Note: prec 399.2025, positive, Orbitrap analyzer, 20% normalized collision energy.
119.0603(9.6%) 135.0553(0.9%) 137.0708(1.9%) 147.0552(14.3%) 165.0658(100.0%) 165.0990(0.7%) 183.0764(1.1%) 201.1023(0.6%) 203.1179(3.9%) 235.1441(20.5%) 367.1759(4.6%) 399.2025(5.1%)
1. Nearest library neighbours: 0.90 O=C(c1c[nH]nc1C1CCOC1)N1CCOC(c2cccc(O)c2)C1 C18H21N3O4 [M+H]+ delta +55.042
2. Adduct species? [M+H]+
3. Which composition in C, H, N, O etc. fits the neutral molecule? C21H26N4O4
4. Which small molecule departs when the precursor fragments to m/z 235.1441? C8H8N2O2
5. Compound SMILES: COC(=O)c1ccc(N2CCN(C(=O)c3cn[nH]c3C3CCCO3)C(C)C2)cc1
